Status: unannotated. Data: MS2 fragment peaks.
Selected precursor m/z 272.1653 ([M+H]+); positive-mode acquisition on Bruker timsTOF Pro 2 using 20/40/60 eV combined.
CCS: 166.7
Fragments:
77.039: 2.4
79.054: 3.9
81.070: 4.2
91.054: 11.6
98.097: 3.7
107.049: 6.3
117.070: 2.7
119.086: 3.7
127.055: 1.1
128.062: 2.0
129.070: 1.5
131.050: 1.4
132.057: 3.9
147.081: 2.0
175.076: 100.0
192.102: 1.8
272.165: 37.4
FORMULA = C17H21NO2
SMILES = C12CCC1C2CNC(=O)c1cc2c(cc1O)CCCC2
